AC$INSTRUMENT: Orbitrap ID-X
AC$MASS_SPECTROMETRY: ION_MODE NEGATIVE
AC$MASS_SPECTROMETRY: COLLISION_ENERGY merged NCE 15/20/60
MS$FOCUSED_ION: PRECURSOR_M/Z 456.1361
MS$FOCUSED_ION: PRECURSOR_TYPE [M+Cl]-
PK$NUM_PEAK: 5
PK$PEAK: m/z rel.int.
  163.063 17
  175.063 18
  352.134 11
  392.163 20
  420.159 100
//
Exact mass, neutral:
421.1671
Looking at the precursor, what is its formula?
C20H27ClN3O5S-
Peak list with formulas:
420.159 C20H26N3O5S-; 392.163 C19H26N3O4S-; 352.134 C16H22N3O4S-
Detected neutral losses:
ClH (hydrogen chloride) to 420.159
Which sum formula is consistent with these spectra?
C20H27N3O5S
How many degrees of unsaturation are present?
9
Which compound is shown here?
2-ETHYL-6-{[4-(PYRROLIDINE-1-CARBONYL)PIPERIDIN-1-YL]SULFONYL}-3,4-DIHYDRO-2H-1,4-BENZOXAZIN-3-ONE
Please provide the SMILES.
S(=O)(=O)(c1ccc2c(c1)NC(=O)C(CC)O2)N1CCC(C(=O)N2CCCC2)CC1
